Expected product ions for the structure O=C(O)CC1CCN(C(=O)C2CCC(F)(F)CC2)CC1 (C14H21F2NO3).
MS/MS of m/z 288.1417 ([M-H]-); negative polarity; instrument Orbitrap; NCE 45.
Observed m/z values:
# tall [>30%]
142.0867 [C7H12NO2-] / 204.1386 [C13H18NO-]
# medium [5-30%]
41.9981 [CNO-] / 79.0548 [C6H7-] / 120.0575 [C8H8O-] / 121.0654 [C8H9O-] / 124.0763 [C7H10NO-] / 175.1122 [C12H15O-] / 196.1136 / 202.1229 [C13H16NO-] / 224.1449 [C13H19FNO-] / 288.1411 [C14H20F2NO3-]
